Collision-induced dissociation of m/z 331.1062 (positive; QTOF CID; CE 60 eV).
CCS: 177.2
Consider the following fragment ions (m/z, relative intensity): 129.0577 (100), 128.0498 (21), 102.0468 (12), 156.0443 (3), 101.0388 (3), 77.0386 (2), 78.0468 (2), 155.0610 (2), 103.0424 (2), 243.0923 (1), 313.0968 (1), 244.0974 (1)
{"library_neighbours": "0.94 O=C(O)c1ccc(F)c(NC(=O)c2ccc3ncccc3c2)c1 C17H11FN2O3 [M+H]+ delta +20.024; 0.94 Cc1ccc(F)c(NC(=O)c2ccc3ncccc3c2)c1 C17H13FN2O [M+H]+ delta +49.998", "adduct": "[M+H]+", "formula": "C18H13F3N2O", "diagnostic_ions": "77.0386 = phenyl", "rdbe": "12", "smiles": "Cc1ccc(C(F)(F)F)cc1NC(=O)c1ccc2ncccc2c1"}
